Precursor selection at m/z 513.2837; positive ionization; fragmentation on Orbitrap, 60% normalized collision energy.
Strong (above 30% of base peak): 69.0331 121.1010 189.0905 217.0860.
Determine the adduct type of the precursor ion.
[M+H-2H2O]+
If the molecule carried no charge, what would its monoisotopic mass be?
548.2985
Possible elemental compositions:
C23H41FN6O8 (+1.0 ppm), C30H44O9 (-1.8 ppm), C22H50FN4O4PS2 (-3.6 ppm); 131 CHNOPSFCl formulas within 5 ppm
Based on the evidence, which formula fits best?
C30H44O9
Fragment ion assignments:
217.0860 C13H13O3+; 189.0905 C12H13O2+; 121.1010 C9H13+; 69.0331 C4H5O+
What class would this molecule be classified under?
Prenol lipids
Substructures:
carboxylic acid, ketone, alcohol, steroid-type tetracycle
Molecule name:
20-Hydroxylganoderic acid G
Deduced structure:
CC(CC(=O)CC(C)(O)C1CC(=O)C2(C)C3=C(C(=O)C(O)C12C)C1(C)CCC(O)C(C)(C)C1CC3O)C(=O)O
